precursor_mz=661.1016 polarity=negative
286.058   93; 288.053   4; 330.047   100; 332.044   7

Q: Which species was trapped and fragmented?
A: [2M-H]-
Q: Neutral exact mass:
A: 331.0548
Q: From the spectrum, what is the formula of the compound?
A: C13H17NO5S2
Q: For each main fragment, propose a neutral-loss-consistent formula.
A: 330.047 C13H16NO5S2-, 286.058 C12H16NO3S2-
Q: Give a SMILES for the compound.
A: CC(CS(C)(=O)=O)N(C(=O)c1ccc(C(=O)O)s1)C1CC1
Q: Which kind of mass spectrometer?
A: Bruker timsTOF Pro 2
Q: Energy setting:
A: 20 eV
Q: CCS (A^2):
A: 243.5
